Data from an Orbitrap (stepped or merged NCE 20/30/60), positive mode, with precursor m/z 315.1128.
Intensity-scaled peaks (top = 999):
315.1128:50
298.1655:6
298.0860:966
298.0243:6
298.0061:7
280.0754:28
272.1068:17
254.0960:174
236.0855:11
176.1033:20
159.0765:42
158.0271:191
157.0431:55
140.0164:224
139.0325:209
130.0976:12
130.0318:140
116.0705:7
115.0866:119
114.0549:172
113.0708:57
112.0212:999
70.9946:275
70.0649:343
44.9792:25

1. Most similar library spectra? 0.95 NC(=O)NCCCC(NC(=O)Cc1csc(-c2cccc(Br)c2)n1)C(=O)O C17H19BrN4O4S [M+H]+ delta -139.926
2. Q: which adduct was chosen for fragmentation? [M+H]+
3. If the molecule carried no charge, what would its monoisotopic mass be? 314.1049
4. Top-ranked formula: C12H18N4O4S
5. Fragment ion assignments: 298.0860 C12H16N3O4S+, 254.0960 C11H16N3O2S+, 140.0164 C6H6NOS+, 139.0325 C6H7N2S+, 115.0866 C5H11N2O+, 114.0549 C5H8NO2+, 112.0212 C5H6NS+, 70.0649 C4H8N+
6. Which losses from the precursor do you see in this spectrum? H3N (ammonia) to 298.0860
7. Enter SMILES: C(C(=O)NC(CCCNC(N)=O)C(=O)O)c1csc(C)n1
